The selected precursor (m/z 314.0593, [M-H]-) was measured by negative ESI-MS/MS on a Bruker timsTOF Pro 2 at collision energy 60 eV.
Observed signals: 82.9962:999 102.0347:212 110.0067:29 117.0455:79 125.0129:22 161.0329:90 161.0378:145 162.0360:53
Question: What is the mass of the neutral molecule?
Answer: 315.0678
Question: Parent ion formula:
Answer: C15H12N3O3S-
Question: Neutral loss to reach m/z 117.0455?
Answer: C8H7NO3S
Question: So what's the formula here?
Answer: C15H13N3O3S
Question: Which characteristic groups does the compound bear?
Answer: amide, benzene ring, thiophene
Question: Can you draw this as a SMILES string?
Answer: O=C(Cn1c(-c2ccccc2)noc1=O)NCc1cccs1
Question: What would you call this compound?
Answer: 2-(5-oxo-3-phenyl-4,5-dihydro-1,2,4-oxadiazol-4-yl)-N-[(thiophen-2-yl)methyl]acetamide
